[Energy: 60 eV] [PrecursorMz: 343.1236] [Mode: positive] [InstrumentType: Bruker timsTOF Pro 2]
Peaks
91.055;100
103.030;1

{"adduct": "[M+H]+", "candidate_formulas": "C17H18N4O2S (+3.7 ppm), C13H21ClF6O (-6.4 ppm), C16H22O6S (+7.6 ppm), C14H24F2O3S2 (+8.3 ppm); 75 CHNOPSFCl formulas within 10 ppm", "formula": "C17H18N4O2S", "smiles": "N#Cc1ccnc(N2CCN(S(=O)(=O)Cc3ccccc3)CC2)c1"}
